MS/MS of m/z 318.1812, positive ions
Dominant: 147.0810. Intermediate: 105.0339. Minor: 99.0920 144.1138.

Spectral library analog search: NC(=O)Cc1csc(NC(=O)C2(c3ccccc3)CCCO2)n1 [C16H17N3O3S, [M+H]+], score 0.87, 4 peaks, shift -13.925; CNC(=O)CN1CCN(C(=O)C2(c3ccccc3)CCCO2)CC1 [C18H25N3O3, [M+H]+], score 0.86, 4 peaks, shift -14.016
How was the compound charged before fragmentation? [M+H]+
Formulas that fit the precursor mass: C17H23N3O3 (-0.1 ppm), C14H27ClF3NO (+1.9 ppm), C11H24N7O2P (+3.2 ppm), C10H20FN9O2 (+4.8 ppm); 13 CHNOPSFCl formulas within 5 ppm
Candidate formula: C17H23N3O3
Resolved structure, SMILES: NC(=O)CN1CCN(C(=O)C2(c3ccccc3)CCCO2)CC1
Which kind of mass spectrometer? Orbitrap ID-X
Energy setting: 30% (normalized)
